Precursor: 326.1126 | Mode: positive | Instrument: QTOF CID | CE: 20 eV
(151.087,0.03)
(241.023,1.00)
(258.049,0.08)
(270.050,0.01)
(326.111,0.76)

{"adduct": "[M+H]+", "candidate_formulas": "C15H14F3N3O2 (+4.7 ppm), C10H15ClF3N7 (+7.3 ppm), C12H15N5O6 (+9.5 ppm); 57 CHNOPSFCl formulas within 10 ppm", "formula": "C15H14F3N3O2", "precursor_ion": "C15H15F3N3O2+", "fragments": "258.049 C10H7F3N3O2+; 241.023 C10H4F3N2O2+", "smiles": "CC1(CNC(=O)c2cccc(-c3noc(C(F)(F)F)n3)c2)CC1"}
